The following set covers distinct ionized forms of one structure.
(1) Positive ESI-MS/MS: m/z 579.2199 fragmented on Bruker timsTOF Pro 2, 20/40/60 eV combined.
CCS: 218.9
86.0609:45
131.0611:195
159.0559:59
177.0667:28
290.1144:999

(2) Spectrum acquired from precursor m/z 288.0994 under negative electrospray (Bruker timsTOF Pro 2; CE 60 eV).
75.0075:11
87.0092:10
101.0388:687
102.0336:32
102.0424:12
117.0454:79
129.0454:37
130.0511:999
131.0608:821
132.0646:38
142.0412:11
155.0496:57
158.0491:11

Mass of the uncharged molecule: 289.1063 from 579.2199 as [2M+H]+; 289.1067 from 288.0994 as [M-H]-.
What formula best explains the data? C14H15N3O4
Label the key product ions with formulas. from the [M-H]- precursor, 131.0608 C8H7N2-, 130.0511 C5H8NO3-, 129.0454 C8H5N2-, 117.0454 C7H5N2-, 102.0336 C7H4N-
Predicted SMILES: O=C(O)C1CN(C(=O)Cc2n[nH]c3ccccc23)CCO1
